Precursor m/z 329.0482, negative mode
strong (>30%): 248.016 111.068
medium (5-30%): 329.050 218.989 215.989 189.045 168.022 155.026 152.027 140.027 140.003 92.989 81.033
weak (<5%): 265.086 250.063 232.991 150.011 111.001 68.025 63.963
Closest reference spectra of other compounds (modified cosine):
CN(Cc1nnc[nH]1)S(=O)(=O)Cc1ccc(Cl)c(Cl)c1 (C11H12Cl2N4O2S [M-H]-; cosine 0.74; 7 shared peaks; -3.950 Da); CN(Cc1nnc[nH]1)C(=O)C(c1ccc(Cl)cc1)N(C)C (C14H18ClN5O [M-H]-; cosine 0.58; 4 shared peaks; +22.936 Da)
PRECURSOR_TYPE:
[M-H]-
Which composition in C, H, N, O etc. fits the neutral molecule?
C12H15ClN4O3S
Degree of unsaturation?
7
Annotation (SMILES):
Clc1ccc(OC)c(CS(=O)(=O)N(C)Cc2nnc[nH]2)c1
Known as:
1-(5-chloro-2-methoxyphenyl)-N-methyl-N-[(4H-1,2,4-triazol-3-yl)methyl]methanesulfonamide
Which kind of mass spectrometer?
Bruker timsTOF Pro 2
CE:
20/40/60 eV combined
Collision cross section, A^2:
168.0
